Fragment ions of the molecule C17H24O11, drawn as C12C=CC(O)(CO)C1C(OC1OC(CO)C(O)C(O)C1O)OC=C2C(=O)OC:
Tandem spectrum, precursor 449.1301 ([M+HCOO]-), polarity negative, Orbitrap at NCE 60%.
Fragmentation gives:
m/z (Th)	rel_int [%]	Annotation
44.9979	66	CHO2-
59.0136	37	C2H3O2-
67.0187	23	C4H3O-
68.9980	22	C3HO2-
71.0137	15	C3H3O2-
99.0451	8	C5H7O2-
101.0244	57	C4H5O3-
109.0295	8	C6H5O2-
121.0295	13	C7H5O2-
127.0401	100	C6H7O3-
161.0246	18	C9H5O3-
191.0350	11	C10H7O4-
